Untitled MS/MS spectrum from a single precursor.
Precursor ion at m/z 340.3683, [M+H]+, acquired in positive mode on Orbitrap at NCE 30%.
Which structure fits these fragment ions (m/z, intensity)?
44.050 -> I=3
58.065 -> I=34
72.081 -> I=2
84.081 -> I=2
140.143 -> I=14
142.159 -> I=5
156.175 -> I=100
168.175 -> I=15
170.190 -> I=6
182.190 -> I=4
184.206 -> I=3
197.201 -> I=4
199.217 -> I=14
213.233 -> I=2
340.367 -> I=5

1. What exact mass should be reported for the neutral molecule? 339.3613
2. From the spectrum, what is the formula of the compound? C21H45N3
3. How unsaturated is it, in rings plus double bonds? 1
4. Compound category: Organoheterocyclic compounds > Diazinanes
5. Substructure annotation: primary amine, tertiary amine
6. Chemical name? hexetidine
7. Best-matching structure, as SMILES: CCCCC(CC)CN1CN(CC(CC)CCCC)CC(C)(N)C1
